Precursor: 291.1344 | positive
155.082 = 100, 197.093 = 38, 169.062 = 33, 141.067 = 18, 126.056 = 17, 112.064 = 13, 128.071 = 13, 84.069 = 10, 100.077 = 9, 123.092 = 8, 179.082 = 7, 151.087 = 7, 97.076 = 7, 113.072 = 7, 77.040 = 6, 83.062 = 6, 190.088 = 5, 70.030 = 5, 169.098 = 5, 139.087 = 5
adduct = [M+H]+
neutral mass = 290.1267
formula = C15H18N2O4
fragments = 197.093 C9H13N2O3+, 169.062 C7H9N2O3+, 155.082 C7H11N2O2+, 141.067 C6H9N2O2+, 128.071 C6H10NO2+, 126.056 C6H8NO2+, 112.064 C5H8N2O+, 84.069 C4H8N2+
smiles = O=C1OCCC1N1CCN(C(=O)Oc2ccccc2)CC1
instrument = Bruker timsTOF Pro 2
collision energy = 40 eV
ccs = 173.8
